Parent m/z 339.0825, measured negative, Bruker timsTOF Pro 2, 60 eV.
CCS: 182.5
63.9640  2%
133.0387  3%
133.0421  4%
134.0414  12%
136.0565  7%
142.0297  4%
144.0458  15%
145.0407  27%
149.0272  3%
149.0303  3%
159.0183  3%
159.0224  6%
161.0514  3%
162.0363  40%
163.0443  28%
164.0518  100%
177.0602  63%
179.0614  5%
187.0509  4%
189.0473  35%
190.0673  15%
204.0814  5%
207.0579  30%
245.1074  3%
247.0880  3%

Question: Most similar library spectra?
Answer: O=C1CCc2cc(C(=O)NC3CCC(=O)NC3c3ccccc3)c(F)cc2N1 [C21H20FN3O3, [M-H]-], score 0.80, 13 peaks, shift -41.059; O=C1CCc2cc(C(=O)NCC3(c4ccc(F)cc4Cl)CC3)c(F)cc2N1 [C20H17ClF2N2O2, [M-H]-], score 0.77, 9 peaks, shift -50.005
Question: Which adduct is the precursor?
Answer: [M-H]-
Question: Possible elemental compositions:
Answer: C15H17FN2O4S (+1.4 ppm), C13H19F3N2OS2 (+2.0 ppm), C10H17F5N2O3S (+5.2 ppm), C7H13F5N6O4 (-6.1 ppm), C7H16ClF3N6O4 (+7.1 ppm); 96 CHNOPSFCl formulas within 10 ppm
Question: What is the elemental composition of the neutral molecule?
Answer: C15H17FN2O4S
Question: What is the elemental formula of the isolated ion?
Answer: C15H16FN2O4S-
Question: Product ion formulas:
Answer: 189.0473 C10H6FN2O-, 164.0518 C9H7FNO-, 162.0363 C9H5FNO-
Question: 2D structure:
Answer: CC1(NC(=O)c2cc3c(cc2F)NC(=O)CC3)CCS(=O)(=O)C1
